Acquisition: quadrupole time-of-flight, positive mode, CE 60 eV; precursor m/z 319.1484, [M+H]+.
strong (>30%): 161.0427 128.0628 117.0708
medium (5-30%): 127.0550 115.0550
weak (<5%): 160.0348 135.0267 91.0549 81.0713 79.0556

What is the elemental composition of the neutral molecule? C17H22N2O2S
What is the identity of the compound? N-[1-(1-benzothiophen-3-yl)ethyl]-4-(hydroxymethyl)piperidine-1-carboxamide
What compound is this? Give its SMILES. CC(NC(=O)N1CCC(CO)CC1)c1csc2ccccc12
